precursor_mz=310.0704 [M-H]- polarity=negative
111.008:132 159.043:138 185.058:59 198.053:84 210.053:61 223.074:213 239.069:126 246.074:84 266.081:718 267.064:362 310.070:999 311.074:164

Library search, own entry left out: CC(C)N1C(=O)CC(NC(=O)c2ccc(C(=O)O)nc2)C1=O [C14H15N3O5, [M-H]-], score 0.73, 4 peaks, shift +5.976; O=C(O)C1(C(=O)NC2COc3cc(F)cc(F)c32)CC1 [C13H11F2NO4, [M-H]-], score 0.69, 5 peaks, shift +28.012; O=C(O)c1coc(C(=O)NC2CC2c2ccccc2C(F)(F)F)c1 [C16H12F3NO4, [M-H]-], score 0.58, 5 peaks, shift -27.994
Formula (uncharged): C15H12F3NO3
Note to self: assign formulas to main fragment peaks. 266.081 C14H11F3NO-; 239.069 C13H10F3O-; 111.008 C5H3O3-
Write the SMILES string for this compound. O=C(O)C1CC1C(=O)NCC#Cc1ccc(C(F)(F)F)cc1
MS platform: Bruker timsTOF Pro 2
Which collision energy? 20 eV
Collision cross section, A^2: 168.8
